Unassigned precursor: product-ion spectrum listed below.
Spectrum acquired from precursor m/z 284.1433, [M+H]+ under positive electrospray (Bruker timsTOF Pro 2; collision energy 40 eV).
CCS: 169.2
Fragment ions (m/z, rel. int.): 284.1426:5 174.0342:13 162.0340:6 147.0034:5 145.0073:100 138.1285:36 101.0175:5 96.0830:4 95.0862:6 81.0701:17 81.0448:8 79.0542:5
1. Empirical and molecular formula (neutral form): C13H21N3O2S
2. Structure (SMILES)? Cn1cnc(S(=O)(=O)N2CCC3(CCCCC3)C2)c1
